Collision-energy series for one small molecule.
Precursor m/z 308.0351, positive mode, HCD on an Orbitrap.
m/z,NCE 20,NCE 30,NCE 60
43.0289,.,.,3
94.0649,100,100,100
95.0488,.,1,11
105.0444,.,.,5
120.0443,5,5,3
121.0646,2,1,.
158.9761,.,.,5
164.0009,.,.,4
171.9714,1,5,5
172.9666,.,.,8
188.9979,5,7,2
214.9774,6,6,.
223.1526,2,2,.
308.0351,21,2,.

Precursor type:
[M+H]+
Fragment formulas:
94.0649 C6H8N+
Formula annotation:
C14H11Cl2N3O
2D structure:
O=C(NN=Cc1cccc(Cl)c1Cl)Nc1ccccc1
